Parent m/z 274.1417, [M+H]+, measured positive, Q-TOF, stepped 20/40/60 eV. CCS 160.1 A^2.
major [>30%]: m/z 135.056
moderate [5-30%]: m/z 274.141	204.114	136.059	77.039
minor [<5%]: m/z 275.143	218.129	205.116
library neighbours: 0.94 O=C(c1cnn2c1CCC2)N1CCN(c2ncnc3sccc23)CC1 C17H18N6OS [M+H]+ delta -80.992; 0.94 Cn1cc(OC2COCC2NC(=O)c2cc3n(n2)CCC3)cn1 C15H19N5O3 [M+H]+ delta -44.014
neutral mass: 273.1338
formula: C12H15N7O
fragments: 204.114 C11H14N3O+; 135.056 C7H7N2O+
smiles: O=C(c1cc2n(n1)CCC2)N1CCCC1c1nnn[nH]1
